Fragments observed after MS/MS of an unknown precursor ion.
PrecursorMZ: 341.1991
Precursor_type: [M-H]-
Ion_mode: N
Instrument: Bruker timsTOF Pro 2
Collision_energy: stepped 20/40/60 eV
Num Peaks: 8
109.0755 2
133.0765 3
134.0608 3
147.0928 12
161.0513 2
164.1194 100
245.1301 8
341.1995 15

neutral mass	342.2056
precursor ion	C19H25N4O2-
fragments	245.1301 C14H17N2O2-; 164.1194 C9H14N3-; 147.0928 C9H11N2-
formula	C19H26N4O2
rdbe	9
groups	methoxy; urea; benzene ring; pyrrolidine; pyrazole
name	2-(3,5-dimethyl-1H-pyrazol-4-yl)-N-[(4-methoxy-3-methylphenyl)methyl]pyrrolidine-1-carboxamide
smiles	COc1ccc(CNC(=O)N2CCCC2c2c(C)n[nH]c2C)cc1C
